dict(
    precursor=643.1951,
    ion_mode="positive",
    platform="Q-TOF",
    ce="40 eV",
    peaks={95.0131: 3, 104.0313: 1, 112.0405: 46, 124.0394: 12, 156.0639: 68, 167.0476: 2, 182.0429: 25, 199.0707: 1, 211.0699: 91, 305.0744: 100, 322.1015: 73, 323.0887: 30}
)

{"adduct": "[2M+H]+", "formula": "C12H14F3N3O4", "precursor_ion": "C24H29F6N6O8+", "fragments": "305.0744 C12H12F3N2O4+; 211.0699 C7H10F3N2O2+; 182.0429 C6H7F3NO2+; 156.0639 C5H9F3NO+; 124.0394 C6H6NO2+; 95.0131 C5H3O2+", "smiles": "COC1(C(F)(F)F)CN(C(=O)NCc2ccc(C(N)=O)o2)C1", "name": "N-[(5-carbamoylfuran-2-yl)methyl]-3-methoxy-3-(trifluoromethyl)azetidine-1-carboxamide"}
